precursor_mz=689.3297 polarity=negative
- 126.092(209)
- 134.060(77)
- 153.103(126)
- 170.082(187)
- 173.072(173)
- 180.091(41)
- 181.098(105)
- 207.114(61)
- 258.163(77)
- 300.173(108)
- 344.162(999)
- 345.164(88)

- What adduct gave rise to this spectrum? [2M-H]-
- Elemental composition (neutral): C18H23N3O4
- SMILES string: O=C(O)CN1CCCCC(N2CCN(c3ccccc3)C(=O)C2)C1=O
- MS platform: Bruker timsTOF Pro 2
- Energy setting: 60 eV
- CCS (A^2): 255.5
